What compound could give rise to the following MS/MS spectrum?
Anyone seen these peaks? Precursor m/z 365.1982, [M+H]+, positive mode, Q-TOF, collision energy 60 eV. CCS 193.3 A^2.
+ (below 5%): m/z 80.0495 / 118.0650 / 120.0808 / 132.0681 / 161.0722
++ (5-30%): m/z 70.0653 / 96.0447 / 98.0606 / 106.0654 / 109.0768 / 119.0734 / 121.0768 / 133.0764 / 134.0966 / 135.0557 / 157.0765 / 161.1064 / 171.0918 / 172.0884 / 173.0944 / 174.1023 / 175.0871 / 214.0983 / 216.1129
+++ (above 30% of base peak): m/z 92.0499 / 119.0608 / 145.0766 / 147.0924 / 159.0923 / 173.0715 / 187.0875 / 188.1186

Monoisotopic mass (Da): 364.1899. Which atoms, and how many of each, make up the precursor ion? C21H25N4O2+. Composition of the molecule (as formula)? C21H24N4O2. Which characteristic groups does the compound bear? amide; tertiary amine; benzene ring; pyridine; pyrimidine. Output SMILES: CCc1ccccc1NC(=O)CN(C)Cc1cc(=O)n2cc(C)ccc2n1.
